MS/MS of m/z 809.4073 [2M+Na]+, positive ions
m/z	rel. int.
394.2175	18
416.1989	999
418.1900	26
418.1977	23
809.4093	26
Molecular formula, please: C20H31N3O3S
Instrument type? Bruker timsTOF Pro 2
Energy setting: 20 eV
CCS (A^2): 281.0
